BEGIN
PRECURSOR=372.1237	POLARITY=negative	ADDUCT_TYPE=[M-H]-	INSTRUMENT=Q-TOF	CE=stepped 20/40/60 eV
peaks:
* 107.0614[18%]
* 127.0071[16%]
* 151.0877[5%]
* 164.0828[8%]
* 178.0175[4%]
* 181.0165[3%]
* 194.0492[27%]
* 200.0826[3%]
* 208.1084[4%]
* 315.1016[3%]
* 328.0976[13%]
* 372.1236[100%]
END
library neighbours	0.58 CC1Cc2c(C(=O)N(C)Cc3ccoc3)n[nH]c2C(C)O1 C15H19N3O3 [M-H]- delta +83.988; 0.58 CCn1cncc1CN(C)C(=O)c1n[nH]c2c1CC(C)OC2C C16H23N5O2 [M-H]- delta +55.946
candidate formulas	C18H20ClN5O2 (+1.1 ppm), C19H15N7O2 (+6.0 ppm), C15H21ClF5N3 (-9.2 ppm), C14H15F4N7O (+9.5 ppm), C12H19N7O7 (-9.7 ppm); 92 CHNOPSFCl formulas within 10 ppm
formula	C18H20ClN5O2
fragments	328.0976 C16H15ClN5O-, 194.0492 C9H9ClN3-, 107.0614 C6H7N2-
groups	amide, pyridine, imidazole, pyrazole, aryl chloride
smiles	CC1Cc2c(C(=O)N(C)Cc3cnc4ccc(Cl)cn34)n[nH]c2C(C)O1
